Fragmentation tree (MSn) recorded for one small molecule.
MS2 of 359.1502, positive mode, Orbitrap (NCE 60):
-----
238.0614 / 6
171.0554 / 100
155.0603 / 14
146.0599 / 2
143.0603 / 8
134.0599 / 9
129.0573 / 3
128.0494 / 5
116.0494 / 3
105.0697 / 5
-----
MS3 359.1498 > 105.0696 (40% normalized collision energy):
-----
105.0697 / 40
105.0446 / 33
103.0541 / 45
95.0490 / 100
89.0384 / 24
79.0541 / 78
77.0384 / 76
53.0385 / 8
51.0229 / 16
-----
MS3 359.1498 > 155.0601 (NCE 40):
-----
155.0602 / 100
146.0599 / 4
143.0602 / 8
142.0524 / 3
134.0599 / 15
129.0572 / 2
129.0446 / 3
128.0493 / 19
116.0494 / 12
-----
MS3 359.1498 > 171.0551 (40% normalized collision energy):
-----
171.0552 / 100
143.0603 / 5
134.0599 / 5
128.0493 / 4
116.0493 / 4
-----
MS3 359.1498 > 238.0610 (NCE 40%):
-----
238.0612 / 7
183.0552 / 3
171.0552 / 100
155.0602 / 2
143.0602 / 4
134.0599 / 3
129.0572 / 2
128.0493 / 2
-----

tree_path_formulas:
C21H19N4O2+ -(C13H10N4O2)-> C8H9+
C21H19N4O2+ -(C8H11N)-> C13H8N3O2+
{"adduct": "[M+H]+", "formula": "C21H18N4O2", "smiles": "O=C(Cc1nnc(-c2ccc3ncccc3c2)o1)NCCc1ccccc1"}
